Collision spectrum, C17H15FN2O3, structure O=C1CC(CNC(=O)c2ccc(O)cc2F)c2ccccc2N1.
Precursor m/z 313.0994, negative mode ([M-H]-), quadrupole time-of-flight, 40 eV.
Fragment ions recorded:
m/z  intensidade  atribuição
111.026  100  C6H4FO-
110.018  25  C6H3FO-
154.030  22  C7H5FNO2-
138.012  21  C7H3FO2-
146.061  13  C9H8NO-
166.031  12  C8H5FNO2-
146.024  11  C8H4NO2-
175.088  11
91.019  9  C6H3O-
144.045  7  C9H6NO-
124.033  4  C7H5FO-
128.051  4  C9H6N-
CCS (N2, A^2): 176.2
